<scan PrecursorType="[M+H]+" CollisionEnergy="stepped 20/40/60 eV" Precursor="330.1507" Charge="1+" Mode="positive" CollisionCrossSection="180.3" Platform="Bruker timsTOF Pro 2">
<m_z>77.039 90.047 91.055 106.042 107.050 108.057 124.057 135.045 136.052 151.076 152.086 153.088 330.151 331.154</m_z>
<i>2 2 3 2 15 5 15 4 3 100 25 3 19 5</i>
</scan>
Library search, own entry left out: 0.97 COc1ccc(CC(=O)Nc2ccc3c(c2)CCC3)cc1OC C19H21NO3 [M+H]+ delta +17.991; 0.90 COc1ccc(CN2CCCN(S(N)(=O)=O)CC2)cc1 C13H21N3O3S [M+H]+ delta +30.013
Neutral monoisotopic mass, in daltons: 329.1427
Which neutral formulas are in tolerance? C19H20FNO3 (+2.1 ppm), C13H21FN5O2P (+5.3 ppm), C14H23N3O4S (+7.6 ppm), C13H29Cl2N3S (-7.6 ppm); 44 CHNOPSFCl formulas within 10 ppm
Give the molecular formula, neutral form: C19H20FNO3
Product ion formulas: 152.086 C9H11FN+, 124.057 C7H7FN+, 108.057 C7H8O+
Double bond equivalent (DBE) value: 10
Resolved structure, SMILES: COc1ccc(CC(=O)N2CCCc3ccc(F)cc32)cc1OC
